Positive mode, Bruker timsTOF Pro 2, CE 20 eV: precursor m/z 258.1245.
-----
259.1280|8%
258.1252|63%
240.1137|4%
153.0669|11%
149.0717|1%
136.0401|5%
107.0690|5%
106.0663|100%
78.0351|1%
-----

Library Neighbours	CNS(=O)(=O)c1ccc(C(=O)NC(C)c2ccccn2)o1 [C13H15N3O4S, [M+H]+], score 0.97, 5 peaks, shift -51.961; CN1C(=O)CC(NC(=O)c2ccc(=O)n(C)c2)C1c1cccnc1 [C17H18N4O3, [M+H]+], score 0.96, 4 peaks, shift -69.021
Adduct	[M+H]+
Formula	C14H15N3O2
Fragments	153.0669 C7H9N2O2+, 136.0401 C7H6NO2+, 106.0663 C7H8N+
Smiles	CC(NC(=O)c1cc(C2CC2)on1)c1ccccn1
